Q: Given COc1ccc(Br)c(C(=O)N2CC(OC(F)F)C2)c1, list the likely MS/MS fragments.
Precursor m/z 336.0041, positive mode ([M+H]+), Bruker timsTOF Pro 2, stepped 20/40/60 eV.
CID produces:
peak_mz;Rel. Int. [%]
77.0395;4.7
78.0472;12.6
107.0495;2.1
120.0450;3.2
135.0449;5.0
148.0396;5.9
154.9498;15.0
156.9652;2.3
163.0637;3.4
169.9368;23.8
184.9603;25.3
212.9552;93.5
336.0048;100.0
CCS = 161.3
